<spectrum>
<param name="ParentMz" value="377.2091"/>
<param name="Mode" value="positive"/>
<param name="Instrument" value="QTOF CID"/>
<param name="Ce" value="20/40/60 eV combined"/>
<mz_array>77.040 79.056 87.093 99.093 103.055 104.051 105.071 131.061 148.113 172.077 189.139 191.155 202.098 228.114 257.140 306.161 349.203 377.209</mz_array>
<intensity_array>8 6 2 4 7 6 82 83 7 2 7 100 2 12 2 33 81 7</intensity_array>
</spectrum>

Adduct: [M+H]+
Candidate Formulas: C21H24N6O (+1.8 ppm), C13H28F4N6S (-3.7 ppm), C16H24F4N6 (+5.2 ppm), C20H28N2O5 (+5.3 ppm), C10H30Cl2N10O (+9.9 ppm); 60 CHNOPSFCl formulas within 10 ppm
Formula: C21H24N6O
Smiles: O=C(Cc1ccc(-n2cnnn2)cc1)N1CCN(CCc2ccccc2)CC1
